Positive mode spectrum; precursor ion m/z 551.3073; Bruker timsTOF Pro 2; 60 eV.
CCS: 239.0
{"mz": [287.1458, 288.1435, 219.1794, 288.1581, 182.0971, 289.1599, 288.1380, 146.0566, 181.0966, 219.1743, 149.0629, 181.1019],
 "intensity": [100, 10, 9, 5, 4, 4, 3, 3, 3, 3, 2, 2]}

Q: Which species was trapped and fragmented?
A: [2M+Na]+
Q: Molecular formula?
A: C13H20N4O2
Q: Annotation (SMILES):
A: CC1C(C)N(C(=O)c2ccn(C)n2)C(C)C(=O)N1C
Q: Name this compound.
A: 1,3,5,6-tetramethyl-4-(1-methyl-1H-pyrazole-3-carbonyl)piperazin-2-one
